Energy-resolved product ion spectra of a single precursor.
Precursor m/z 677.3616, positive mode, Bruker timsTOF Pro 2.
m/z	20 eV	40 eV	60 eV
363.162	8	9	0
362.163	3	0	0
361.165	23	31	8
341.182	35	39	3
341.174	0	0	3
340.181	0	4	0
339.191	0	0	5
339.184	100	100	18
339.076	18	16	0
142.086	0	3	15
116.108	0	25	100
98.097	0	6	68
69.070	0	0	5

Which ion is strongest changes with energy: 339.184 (C18H28ClN2O2+) at the low end, 116.108 (C6H14NO+) at the high end.
Q: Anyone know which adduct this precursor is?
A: [2M+H]+
Q: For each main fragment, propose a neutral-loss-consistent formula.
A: 339.184 C18H28ClN2O2+, 142.086 C7H12NO2+, 116.108 C6H14NO+, 98.097 C6H12N+
Q: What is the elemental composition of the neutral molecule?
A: C18H27ClN2O2
Q: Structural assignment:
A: CC(O)C1CCN(C(=O)NCC(C)(C)Cc2cccc(Cl)c2)C1
